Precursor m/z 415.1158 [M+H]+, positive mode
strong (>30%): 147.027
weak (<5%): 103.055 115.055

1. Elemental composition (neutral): C21H22N2O3S2
2. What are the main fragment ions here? 147.027 C9H7S+
3. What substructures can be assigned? amide, sulfone, tertiary amine, benzene ring, piperazine, thiophene
4. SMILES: CS(=O)(=O)c1ccc(C(=O)N2CCN(Cc3csc4ccccc34)CC2)cc1
5. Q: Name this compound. 1-[(1-benzothiophen-3-yl)methyl]-4-(4-methanesulfonylbenzoyl)piperazine
6. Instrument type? Bruker timsTOF Pro 2
7. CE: 60 eV
8. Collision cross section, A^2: 209.6
